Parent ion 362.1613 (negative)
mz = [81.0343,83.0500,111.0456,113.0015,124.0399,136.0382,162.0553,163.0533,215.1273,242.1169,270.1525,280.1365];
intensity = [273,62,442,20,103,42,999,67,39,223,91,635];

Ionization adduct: [M+HCOO]-. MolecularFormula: C18H23NO4. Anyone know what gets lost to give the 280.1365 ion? CH6O4. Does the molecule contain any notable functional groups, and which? amide, alcohol, benzene ring. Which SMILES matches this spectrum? CC1(c2ccccc2)CC(NC(=O)C2=CC(O)C(O)C(O)C2)C1. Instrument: Bruker timsTOF Pro 2. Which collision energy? 40 eV. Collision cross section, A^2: 190.7.
